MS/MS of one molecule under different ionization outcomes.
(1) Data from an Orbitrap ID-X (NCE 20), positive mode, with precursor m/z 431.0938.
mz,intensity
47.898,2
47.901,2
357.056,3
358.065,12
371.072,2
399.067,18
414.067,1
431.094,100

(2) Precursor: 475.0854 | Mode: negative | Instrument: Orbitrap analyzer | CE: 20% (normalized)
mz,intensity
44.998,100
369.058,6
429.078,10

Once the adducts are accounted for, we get 430.0865 from 431.0938 as [M+H]+, 430.0872 from 475.0854 as [M+HCOO]-.
1. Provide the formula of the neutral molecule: C20H19ClN4O3S
2. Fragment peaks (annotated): from the [M+HCOO]- precursor, 429.078 C20H18ClN4O3S-, 369.058 C18H14ClN4OS-, 44.998 CHO2-
3. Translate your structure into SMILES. COC(=O)CC1N=C(c2ccc(Cl)cc2)c2c(sc(CO)c2C)-n2c(C)nnc21
